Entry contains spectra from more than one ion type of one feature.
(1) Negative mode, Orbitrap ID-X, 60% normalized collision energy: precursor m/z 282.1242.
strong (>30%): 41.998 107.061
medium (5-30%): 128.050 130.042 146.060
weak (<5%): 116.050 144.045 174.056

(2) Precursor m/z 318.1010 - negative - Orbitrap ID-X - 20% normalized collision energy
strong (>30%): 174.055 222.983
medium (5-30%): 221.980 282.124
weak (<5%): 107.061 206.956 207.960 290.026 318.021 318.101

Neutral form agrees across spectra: 283.1315 from 282.1242 as [M-H]-, 283.1316 from 318.1010 as [M+Cl]-.
1. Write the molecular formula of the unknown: C16H17N3O2
2. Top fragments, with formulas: from the [M-H]- precursor, 146.060 C9H8NO-, 128.050 C9H6N-, 116.050 C8H6N-, 107.061 C6H7N2-, 41.998 CNO-
3. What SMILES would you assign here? c1(NC(=O)NC2c3ccccc3CC2O)ccncc1C
